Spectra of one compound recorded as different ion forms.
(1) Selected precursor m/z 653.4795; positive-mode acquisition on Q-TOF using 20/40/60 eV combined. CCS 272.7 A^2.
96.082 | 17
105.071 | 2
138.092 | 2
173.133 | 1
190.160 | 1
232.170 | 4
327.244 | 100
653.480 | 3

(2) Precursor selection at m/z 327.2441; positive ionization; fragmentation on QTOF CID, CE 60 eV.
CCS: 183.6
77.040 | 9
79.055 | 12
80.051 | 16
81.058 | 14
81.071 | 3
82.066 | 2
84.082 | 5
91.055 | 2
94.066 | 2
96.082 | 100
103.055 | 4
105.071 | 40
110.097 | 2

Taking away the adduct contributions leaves 326.2361 from 653.4795 as [2M+H]+, 326.2368 from 327.2441 as [M+H]+.
MolecularFormula: C21H30N2O
Assign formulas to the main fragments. from the [M+H]+ precursor, 105.071 C8H9+, 96.082 C6H10N+, 81.058 C5H7N+, 80.051 C5H6N+, 79.055 C6H7+
Structure, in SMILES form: Cc1cccc(C2(CNC(=O)C3CC34CCCNC4)CCCC2)c1
What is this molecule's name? N-{[1-(3-methylphenyl)cyclopentyl]methyl}-5-azaspiro[2.5]octane-1-carboxamide
